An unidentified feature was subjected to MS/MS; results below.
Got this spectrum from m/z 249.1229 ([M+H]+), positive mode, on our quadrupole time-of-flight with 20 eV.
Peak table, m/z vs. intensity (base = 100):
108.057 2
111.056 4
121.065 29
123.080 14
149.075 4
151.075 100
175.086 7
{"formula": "C13H16N2O3", "smiles": "COc1ccc(OC)c(CNc2cc(C)on2)c1", "name": "N-[(2,5-dimethoxyphenyl)methyl]-5-methyl-1,2-oxazol-3-amine"}
